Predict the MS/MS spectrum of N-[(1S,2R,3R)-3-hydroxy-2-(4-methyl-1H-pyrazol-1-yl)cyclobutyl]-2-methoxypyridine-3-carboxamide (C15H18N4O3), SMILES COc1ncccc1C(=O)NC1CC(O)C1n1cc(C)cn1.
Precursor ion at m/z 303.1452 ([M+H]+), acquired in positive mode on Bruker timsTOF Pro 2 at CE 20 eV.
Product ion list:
weak, up to 5%	83.061,122.024,151.087
medium, 5 to 30%	221.093,272.104,285.135
strong, over 30%	136.041,303.146
